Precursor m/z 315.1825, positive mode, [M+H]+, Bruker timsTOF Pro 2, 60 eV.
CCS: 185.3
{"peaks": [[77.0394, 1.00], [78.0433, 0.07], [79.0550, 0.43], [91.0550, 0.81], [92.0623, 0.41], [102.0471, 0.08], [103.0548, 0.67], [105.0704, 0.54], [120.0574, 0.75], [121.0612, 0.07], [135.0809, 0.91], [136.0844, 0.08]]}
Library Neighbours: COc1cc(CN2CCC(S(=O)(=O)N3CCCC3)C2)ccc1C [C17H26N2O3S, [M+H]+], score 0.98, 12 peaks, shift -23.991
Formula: C17H22N4O2
Fragments: 135.0809 C9H11O+, 120.0574 C6H6N3+, 103.0548 C8H7+, 91.0550 C7H7+, 77.0394 C6H5+
Rdbe: 9
Smiles: COc1cc(CNC2CCN(c3cnn(C)c3)C2=O)ccc1C
